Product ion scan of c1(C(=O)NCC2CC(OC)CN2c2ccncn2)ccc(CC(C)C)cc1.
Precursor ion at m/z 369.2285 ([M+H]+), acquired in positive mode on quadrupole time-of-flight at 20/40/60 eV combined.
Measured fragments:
strong (>30%): 161.0972 [C11H13O+] 369.2301 [C21H29N4O2+]
medium (5-30%): 91.0553 [C7H7+] 160.0878 [C9H10N3+] 192.1141 [C10H14N3O+]
weak (<5%): 105.0708 118.0427 [C6H4N3+] 119.0506 [C8H7O+] 120.0568 [C6H6N3+] 133.1021 [C10H13+] 137.0592 152.0828 [C7H10N3O+]
Collision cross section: 202.2
